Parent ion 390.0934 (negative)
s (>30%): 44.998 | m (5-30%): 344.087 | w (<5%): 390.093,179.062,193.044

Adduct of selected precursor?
[M+HCOO]-
Calc. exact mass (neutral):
345.0947
Formulas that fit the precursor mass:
C11H16ClN7O4 (-0.1 ppm), C18H20NO2PS (-0.1 ppm), C19H20ClNOS (-0.6 ppm), C17H16FN3O2S (+1.4 ppm), C11H22Cl2FN5S (-1.5 ppm); 37 CHNOPSFCl formulas within 5 ppm
Best-fit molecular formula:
C17H16FN3O2S
Annotate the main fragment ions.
344.087 C17H15FN3O2S-
Sum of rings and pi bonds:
11
Structure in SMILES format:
Cc1nc(-c2ccco2)sc1CNC(=O)NCc1ccc(F)cc1
Which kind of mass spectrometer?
Orbitrap ID-X
Which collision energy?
NCE 15%
